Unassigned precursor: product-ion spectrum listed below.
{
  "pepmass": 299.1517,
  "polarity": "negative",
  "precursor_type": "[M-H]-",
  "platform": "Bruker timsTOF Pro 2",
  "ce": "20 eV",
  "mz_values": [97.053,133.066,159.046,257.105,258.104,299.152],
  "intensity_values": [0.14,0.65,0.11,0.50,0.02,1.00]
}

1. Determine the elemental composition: C16H20N4O2
2. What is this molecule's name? N-{[4-(propan-2-yl)-4H-1,2,4-triazol-3-yl]methyl}-3,4-dihydro-2H-1-benzopyran-4-carboxamide
3. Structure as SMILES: c1cccc2c1OCCC2C(=O)NCc1nncn1C(C)C
